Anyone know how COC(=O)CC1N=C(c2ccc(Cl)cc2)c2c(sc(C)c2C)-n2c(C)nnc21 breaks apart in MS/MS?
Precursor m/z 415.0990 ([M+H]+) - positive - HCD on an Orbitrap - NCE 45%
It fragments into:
strong (>30%): 119.085 218.075 [C11H12N3S+] 341.063 [C17H14ClN4S+] 342.070
medium (5-30%): 246.070 [C12H12N3OS+] 289.057 314.052 [C16H13ClN3S+] 355.078 [C18H16ClN4S+]
